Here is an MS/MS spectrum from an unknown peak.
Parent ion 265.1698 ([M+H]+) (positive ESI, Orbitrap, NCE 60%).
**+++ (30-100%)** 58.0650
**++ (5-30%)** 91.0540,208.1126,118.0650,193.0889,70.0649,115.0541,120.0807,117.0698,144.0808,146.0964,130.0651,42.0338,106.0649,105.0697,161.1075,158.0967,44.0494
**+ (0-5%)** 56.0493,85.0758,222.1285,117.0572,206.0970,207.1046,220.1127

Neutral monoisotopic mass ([M+H]+): 265.1698 - 1.0073 = 264.1625 Da
The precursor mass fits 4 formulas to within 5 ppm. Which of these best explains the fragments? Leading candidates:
C18H20N2 -0.5 ppm, 100%
C8H18F2N8 +1.0 ppm, 77%
C10H24N4O2S +2.0 ppm, 50%
C15H21FN2O -4.8 ppm, 85%
The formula C18H20N2 best accounts for the observed fragments, at -0.5 ppm and RDBE 10.
Peak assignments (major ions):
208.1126 C15H14N+, loss of C3H7N
193.0889 C14H11N+, loss of C4H10N
118.0650 C8H8N+, loss of C10H13N
115.0541 C9H7+, loss of C9H14N2
91.0540 C7H7+, loss of C11H14N2; benzyl/tropylium
70.0649 C4H8N+, loss of C14H13N
58.0650 C3H8N+, loss of C15H13N
Spectrum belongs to mianserin (C18H20N2); structure given as CN1CCN2c3ccccc3Cc3ccccc3C2C1.
